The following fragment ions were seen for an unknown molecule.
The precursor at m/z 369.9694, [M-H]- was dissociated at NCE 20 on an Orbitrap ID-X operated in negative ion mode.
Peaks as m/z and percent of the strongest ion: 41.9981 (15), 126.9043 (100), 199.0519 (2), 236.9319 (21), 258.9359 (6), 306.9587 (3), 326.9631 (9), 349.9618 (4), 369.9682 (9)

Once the [M-H]- adduct is accounted for, M = 369.9694 + 1.0073 = 370.9767 Da.
Allowing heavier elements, C9H11FIN3O4 fits at -3.1 ppm (RDBE 5).
Interpretation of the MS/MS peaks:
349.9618 C9H9IN3O4-, loss of hydrogen fluoride (FH)
326.9631 C8H9FIN2O3-, loss of CHNO
258.9359 C7H4IN2O-, loss of C2H6FNO3
236.9319 C5H3FIN2-, loss of C4H7NO4
126.9043 I-, loss of C9H10FN3O4; iodide
41.9981 CNO-, loss of C8H10FIN2O3; cyanate
The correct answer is Fiacitabine, C9H11FIN3O4, SMILES Nc1nc(=O)n(C2OC(CO)C(O)C2F)cc1I.
